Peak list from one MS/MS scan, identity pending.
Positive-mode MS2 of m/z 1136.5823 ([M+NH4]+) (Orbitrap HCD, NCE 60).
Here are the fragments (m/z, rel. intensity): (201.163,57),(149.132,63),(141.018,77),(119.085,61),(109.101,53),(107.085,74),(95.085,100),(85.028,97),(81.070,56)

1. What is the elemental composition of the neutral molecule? C54H86O24
2. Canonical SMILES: CC1(C)CCC2(C(=O)OC3OC(CO)C(O)C(O)C3O)CCC3(C)C(=CCC4C5(C)CCC(OC6OC(C(=O)O)C(OC7OC(CO)C(O)C(O)C7O)C(O)C6OC6OC(CO)C(O)C(O)C6O)C(C)(C)C5CCC43C)C2C1
